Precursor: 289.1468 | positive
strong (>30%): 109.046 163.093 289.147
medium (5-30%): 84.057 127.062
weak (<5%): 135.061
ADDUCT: [M+H]+
FORMULA: C15H17FN4O
FRAGMENTS: 163.093 C11H12F+, 135.061 C9H8F+, 127.062 C4H7N4O+, 109.046 C7H6F+, 84.057 C3H6N3+
SMILES: Cn1ncnc1C(=O)NCC1(c2cccc(F)c2)CCC1
INSTRUMENT: Bruker timsTOF Pro 2
COLLISION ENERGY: 20 eV
CCS: 164.2
